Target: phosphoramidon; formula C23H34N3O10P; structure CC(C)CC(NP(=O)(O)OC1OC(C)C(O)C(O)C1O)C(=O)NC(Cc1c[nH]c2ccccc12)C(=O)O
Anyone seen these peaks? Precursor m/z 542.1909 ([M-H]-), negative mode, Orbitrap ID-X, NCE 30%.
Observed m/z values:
78.9585 -- 69 [O3P-]
95.9850 -- 6 [H3NO3P-]
96.9690 -- 28 [H2O4P-]
192.0420 -- 6
225.0158 -- 3
378.1207 -- 100
542.1907 -- 2 [C23H33N3O10P-]
